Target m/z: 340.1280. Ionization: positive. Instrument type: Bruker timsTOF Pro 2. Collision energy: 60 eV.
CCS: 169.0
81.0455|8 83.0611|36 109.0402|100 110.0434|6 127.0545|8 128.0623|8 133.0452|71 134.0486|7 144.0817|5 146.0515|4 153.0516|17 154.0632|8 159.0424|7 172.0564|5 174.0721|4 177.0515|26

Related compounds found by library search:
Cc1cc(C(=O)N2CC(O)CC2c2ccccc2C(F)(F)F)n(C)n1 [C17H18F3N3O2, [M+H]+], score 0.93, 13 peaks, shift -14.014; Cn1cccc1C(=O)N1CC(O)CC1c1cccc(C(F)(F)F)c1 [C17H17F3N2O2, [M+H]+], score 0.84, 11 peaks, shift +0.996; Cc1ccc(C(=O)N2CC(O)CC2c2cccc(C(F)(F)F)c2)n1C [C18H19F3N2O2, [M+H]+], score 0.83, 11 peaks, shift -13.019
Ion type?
[M+H]+
Formula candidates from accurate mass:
C12H22ClN3O6 (+3.0 ppm), C16H16F3N3O2 (+3.7 ppm), C11H17ClF3N7 (+6.2 ppm), C14H24F2NO2PS (-7.7 ppm), C15H24ClF2NOS (-8.2 ppm); 61 CHNOPSFCl formulas within 10 ppm
What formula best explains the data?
C16H16F3N3O2
Moieties:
amide; alcohol; benzene ring; pyrrolidine; pyrazole; trifluoromethyl
Structure, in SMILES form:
Cn1nccc1C(=O)N1CC(O)CC1c1ccccc1C(F)(F)F
